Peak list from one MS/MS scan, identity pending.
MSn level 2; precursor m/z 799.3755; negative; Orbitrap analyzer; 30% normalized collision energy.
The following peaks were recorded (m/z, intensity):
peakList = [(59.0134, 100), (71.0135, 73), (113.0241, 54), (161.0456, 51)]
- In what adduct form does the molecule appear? [M+HCOO]-
- What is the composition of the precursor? C39H59O17-
- Assign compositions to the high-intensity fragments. 161.0456 C6H9O5-; 113.0241 C5H5O3-; 71.0135 C3H3O2-; 59.0134 C2H3O2-
- formula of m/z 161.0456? C6H9O5-
- Give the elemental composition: C38H58O15
- In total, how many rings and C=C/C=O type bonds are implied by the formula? 10
- SMILES: COC1C(O)C(C)OC(OC2C(CO)OC(OC3CC4CCC5C(CCC6(C)C(C7=CC(=O)OC7)CCC56O)C4(C)C(OC(C)=O)C3)C(O)C2O)C1O
